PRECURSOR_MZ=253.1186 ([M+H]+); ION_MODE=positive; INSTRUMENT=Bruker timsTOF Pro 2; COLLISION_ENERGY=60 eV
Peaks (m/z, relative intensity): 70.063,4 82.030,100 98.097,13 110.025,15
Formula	C12H16N2O4
Fragments	110.025 C5H4NO2+; 98.097 C6H12N+; 82.030 C4H4NO+; 70.063 C4H8N+
Smiles	Cc1ncoc1C(=O)N1CCCC(C)C1C(=O)O
